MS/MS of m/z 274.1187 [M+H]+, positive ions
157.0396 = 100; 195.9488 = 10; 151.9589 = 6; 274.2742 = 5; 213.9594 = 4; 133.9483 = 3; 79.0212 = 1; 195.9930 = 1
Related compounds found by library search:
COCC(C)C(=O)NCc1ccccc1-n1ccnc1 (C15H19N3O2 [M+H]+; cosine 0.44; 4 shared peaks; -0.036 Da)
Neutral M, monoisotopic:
273.1113
Which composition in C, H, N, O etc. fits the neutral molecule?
C14H15N3O3
What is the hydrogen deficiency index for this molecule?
9
Proposed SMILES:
O=C(O)CCCCNC(=O)c1ccc2nccnc2c1
Instrument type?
Orbitrap ID-X
Which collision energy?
NCE 20
